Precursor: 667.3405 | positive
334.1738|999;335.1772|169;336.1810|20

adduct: [2M+H]+
formula: C15H22F3N3O2
rdbe: 5
instrument: Bruker timsTOF Pro 2
collision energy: 20 eV
ccs: 254.6
